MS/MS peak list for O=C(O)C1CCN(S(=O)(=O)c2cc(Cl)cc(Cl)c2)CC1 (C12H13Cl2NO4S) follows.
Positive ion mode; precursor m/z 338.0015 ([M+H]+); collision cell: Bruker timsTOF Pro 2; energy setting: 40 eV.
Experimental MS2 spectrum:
major, >30%: 144.961, 208.923
moderate, 5-30%: 82.065, 172.968
